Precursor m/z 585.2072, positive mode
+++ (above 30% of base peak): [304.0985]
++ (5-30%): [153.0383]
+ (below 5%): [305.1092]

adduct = [2M+Na]+
formula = C14H19NO3S
fragments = 304.0985 C14H19NNaO3S+
instrument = Bruker timsTOF Pro 2
collision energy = 60 eV
ccs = 231.2
